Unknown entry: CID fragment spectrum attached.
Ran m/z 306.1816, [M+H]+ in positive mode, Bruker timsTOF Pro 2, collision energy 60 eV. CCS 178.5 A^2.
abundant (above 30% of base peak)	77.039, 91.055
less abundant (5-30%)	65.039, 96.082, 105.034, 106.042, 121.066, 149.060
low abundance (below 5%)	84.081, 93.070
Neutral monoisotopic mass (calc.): 305.1739. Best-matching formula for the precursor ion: C16H24N3O3+. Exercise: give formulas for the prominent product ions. 149.060 C9H9O2+; 121.066 C8H9O+; 105.034 C7H5O+; 96.082 C6H10N+; 93.070 C7H9+; 91.055 C7H7+; 77.039 C6H5+; 65.039 C5H5+. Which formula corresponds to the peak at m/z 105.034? C7H5O+. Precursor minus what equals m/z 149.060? C7H15N3O. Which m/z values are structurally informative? 105.034 = benzoyl; 84.081 = tetrahydropyridinium (piperidine type); 77.039 = phenyl. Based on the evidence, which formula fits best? C16H23N3O3. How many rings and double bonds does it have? 7. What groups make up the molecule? amide, methoxy, tertiary amine, benzene ring, piperidine. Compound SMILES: COc1cc(C(=O)NC2CCN(CC(N)=O)CC2)ccc1C. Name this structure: N-[1-(carbamoylmethyl)piperidin-4-yl]-3-methoxy-4-methylbenzamide.
